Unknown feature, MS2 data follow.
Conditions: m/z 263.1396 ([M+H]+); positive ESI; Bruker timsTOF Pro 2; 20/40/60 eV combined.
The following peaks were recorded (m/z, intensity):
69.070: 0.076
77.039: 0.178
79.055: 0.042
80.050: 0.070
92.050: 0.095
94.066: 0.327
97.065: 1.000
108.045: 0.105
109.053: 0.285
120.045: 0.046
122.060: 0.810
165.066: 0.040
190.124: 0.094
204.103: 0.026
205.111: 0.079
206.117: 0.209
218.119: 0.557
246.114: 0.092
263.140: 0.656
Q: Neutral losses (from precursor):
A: CH3NO (formamide (or NH3 + CO)) to 218.119
Q: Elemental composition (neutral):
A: C14H18N2O3
Q: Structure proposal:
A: CC1(C)CC1C(=O)Nc1ccc(OCC(N)=O)cc1
